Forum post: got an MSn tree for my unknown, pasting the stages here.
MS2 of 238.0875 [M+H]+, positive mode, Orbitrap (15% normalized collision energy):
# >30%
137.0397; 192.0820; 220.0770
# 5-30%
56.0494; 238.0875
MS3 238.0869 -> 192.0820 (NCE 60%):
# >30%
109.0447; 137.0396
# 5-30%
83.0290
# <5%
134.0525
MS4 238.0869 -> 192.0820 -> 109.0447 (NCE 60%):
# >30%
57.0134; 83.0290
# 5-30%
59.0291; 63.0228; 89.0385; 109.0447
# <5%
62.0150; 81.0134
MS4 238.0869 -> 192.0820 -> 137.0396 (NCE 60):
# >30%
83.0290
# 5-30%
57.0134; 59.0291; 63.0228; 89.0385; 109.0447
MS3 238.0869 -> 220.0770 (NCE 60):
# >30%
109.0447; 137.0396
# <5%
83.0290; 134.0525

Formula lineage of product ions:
C12H13FNO3+ -(CH2O2)-> C11H11FNO+ -(C4H5NO)-> C7H6F+
C12H13FNO3+ -(CH2O2)-> C11H11FNO+ -(C3H5N)-> C8H6FO+
C12H13FNO3+ -(H2O)-> C12H11FNO2+
{"formula": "C12H12FNO3", "smiles": "Cc1ccc(F)c(C(=O)NC2(C(=O)O)CC2)c1"}
